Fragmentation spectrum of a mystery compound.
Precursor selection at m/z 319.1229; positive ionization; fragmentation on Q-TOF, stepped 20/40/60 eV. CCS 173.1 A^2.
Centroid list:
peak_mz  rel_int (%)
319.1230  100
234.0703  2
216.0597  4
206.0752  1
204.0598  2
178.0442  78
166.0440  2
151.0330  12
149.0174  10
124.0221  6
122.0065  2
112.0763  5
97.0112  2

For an [M+H]+ ion, the uncharged species has mass 319.1229 - 1.0073 = 318.1156 Da.
Entry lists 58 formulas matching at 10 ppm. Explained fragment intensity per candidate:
C12H19FN4O3S -1.8 ppm, 93%
C15H18N4O2S +1.8 ppm, 100%
C14H20ClFN2O3 +3.1 ppm, 92%
C8H21ClFN6O2P +6.3 ppm, 92%
The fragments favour C15H18N4O2S (+1.8 ppm; RDBE 9).
Assigned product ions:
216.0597 C11H10N3S+, loss of C4H9NO2
178.0442 C8H8N3S+, loss of C7H11NO2
151.0330 C7H7N2S+, loss of C8H12N2O2
149.0174 C7H5N2S+, loss of C8H14N2O2
112.0763 C6H10NO+, loss of C9H9N3OS
For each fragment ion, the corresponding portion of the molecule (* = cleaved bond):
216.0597 *CC1(*)CN(c2ncnc3c(C)csc23)C1
151.0330 *c1ncnc2c(C)csc12
149.0174 *c1ncnc2c(C)csc12
The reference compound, CC(=O)N1CCOC2(C1)CN(c1ncnc3c(C)csc13)C2, has the formula C15H18N4O2S.
